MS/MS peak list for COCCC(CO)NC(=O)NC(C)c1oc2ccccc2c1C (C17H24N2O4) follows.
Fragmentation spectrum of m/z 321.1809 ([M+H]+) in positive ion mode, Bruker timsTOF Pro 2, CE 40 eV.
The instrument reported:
+++ (> 30 %): 159.081 [C11H11O+] | ++ (5–30 %): 131.050 [C9H7O+]; 131.086 [C10H11+] | + (≤ 5 %): 91.055 [C7H7+]; 120.103 [C5H14NO2+]; 141.071 [C11H9+]; 144.058 [C10H8O+]
